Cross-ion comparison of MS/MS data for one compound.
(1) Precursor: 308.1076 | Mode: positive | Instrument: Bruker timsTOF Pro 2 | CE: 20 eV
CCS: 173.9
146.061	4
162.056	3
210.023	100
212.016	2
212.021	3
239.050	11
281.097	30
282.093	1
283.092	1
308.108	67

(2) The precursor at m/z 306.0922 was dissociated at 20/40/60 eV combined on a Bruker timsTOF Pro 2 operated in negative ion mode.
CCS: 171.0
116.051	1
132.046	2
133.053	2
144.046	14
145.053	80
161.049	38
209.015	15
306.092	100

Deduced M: 307.1003 from 308.1076 as [M+H]+, 307.0995 from 306.0922 as [M-H]-.
Q: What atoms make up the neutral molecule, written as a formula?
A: C14H17N3O3S
Q: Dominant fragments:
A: from the [M-H]- precursor, 145.053 C9H7NO-; 144.046 C9H6NO-
Q: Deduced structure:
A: O=C1CCc2cc(S(=O)(=O)N(CC#N)C(C)C)ccc2N1
Q: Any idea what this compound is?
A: N-(cyanomethyl)-2-oxo-N-(propan-2-yl)-1,2,3,4-tetrahydroquinoline-6-sulfonamide
